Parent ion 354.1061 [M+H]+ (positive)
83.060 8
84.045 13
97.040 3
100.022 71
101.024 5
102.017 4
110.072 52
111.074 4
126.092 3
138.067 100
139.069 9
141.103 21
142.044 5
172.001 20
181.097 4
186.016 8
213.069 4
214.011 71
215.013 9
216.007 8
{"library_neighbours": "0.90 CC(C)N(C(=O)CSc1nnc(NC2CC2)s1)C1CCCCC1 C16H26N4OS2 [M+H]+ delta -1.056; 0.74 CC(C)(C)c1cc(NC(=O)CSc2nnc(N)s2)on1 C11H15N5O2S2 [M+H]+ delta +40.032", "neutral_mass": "353.0980", "formula": "C14H19N5O2S2", "fragments": "214.011 C7H8N3OS2+, 186.016 C6H8N3S2+, 172.001 C5H6N3S2+, 141.103 C7H13N2O+, 83.060 C4H7N2+", "smiles": "CC(C)(C)c1cc(NC(=O)CSc2nnc(NC3CC3)s2)on1", "instrument": "Bruker timsTOF Pro 2", "collision_energy": "40 eV", "ccs": "188.4"}
